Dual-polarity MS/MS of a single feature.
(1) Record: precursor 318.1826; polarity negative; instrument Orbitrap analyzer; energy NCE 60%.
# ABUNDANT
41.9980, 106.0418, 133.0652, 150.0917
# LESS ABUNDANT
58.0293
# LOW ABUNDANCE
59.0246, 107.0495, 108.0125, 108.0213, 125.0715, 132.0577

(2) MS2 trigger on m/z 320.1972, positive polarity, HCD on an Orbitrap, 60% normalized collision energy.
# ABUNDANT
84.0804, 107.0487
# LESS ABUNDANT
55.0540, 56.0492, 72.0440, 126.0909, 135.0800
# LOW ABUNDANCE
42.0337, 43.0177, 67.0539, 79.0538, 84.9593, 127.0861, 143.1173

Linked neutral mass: 319.1899 from 318.1826 as [M-H]-, 319.1899 from 320.1972 as [M+H]+
1. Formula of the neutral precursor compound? C17H25N3O3
2. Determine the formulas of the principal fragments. from the [M+H]+ precursor, 135.0800 C9H11O+; 126.0909 C7H12NO+; 107.0487 C7H7O+; 84.0804 C5H10N+; 56.0492 C3H6N+
3. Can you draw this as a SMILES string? CC(=O)N1CCC(NC(=O)NC(C)Cc2ccc(O)cc2)CC1
